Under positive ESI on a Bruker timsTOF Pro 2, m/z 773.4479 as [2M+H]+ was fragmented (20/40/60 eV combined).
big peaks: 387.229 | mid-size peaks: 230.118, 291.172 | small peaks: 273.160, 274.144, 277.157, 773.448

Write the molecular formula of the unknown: C22H30N2O4
Deduced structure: c1(C(=O)N2CCOC3(CCOCC3)C2)cccc(NC(=O)C2CCCCC2)c1
